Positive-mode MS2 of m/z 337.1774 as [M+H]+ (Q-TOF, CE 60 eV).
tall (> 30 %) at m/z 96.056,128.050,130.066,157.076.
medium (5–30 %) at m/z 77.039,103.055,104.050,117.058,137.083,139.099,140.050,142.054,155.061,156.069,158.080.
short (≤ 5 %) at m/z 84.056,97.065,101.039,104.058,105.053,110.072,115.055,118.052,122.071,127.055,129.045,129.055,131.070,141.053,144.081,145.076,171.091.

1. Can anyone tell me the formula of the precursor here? C18H21N6O+
2. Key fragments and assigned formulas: 157.076 C10H9N2+, 156.069 C10H8N2+, 128.050 C9H6N+, 96.056 C4H6N3+, 77.039 C6H5+
3. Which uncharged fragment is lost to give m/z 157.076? C8H12N4O
4. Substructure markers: 77.039 = phenyl
5. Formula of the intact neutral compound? C18H20N6O
6. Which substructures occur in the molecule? amide; benzene ring; pyrazole
7. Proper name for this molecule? 1-{3-methyl-5H,6H,7H,8H-[1,2,4]triazolo[4,3-a]pyrazin-7-yl}-3-(1-phenyl-1H-pyrazol-4-yl)propan-1-one
8. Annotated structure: Cc1nnc2n1CCN(C(=O)CCc1cnn(-c3ccccc3)c1)C2
